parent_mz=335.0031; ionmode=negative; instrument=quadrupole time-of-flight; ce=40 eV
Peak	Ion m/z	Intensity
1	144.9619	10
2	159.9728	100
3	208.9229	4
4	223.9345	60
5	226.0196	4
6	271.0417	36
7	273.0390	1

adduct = [M-H]-
formula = C12H14Cl2N2O3S
smiles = NC(=O)C1(NS(=O)(=O)c2cc(Cl)cc(Cl)c2)CCCC1
